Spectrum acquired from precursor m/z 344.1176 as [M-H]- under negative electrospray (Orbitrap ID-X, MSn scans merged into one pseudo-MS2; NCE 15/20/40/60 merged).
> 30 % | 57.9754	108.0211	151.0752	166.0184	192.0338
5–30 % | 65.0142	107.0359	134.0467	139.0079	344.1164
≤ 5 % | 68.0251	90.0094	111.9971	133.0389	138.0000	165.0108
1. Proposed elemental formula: C16H19N5O2S
2. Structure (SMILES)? CCCOc1ccc(OCCSc2nc3ncnc(N)c3[nH]2)cc1
3. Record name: 8-{[2-(4-propoxyphenoxy)ethyl]sulfanyl}-9H-purin-6-amine
